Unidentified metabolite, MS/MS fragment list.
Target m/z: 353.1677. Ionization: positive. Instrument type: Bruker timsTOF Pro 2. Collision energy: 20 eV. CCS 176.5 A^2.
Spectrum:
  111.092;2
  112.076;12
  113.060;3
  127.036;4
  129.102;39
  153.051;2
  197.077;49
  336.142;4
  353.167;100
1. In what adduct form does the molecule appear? [M+H]+
2. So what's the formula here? C18H22F2N2O3
3. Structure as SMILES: CC1NC(=O)CCC1NC(=O)C1(c2ccc(F)cc2F)CCOCC1
